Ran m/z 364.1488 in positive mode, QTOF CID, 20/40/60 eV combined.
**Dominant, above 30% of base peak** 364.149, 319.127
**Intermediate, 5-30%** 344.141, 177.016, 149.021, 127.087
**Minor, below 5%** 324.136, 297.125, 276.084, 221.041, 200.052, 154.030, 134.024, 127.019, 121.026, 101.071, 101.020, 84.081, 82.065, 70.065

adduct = [M+H]+
formula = C15H20F3N3O4
groups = amide, tertiary amine, morpholine, furan, trifluoromethyl
smiles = Cc1cc(C(=O)N2CCOC(CN(C)CC(N)=O)C2)c(C(F)(F)F)o1
